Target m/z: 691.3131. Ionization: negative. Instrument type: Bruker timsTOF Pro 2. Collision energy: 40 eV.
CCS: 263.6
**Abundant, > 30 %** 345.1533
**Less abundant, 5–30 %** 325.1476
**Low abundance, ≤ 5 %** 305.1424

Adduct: [2M-H]-
Formula: C18H20F2N4O
Smiles: O=C(CC1CCCC1(F)F)Nc1cccc(-c2nc(C3CC3)n[nH]2)c1
